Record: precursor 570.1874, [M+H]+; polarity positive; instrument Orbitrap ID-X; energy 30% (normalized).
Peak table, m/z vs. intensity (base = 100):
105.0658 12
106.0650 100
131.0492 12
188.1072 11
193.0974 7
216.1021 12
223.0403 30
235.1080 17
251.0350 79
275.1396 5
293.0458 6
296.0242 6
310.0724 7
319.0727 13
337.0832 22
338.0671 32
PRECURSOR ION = C25H34Cl2N5O6+
FORMULA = C25H33Cl2N5O6
NP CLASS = Amino acids and Peptides / Oligopeptides / Cyclic peptides
GROUPS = lactam, alcohol, benzene ring, pyrrolidine
NAME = actinc
SMILES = CCC1NC(=O)C2C(Cl)C(Cl)CN2C(=O)C(CC)NC(=O)CC(c2ccccc2)NC(=O)C(CO)NC1=O
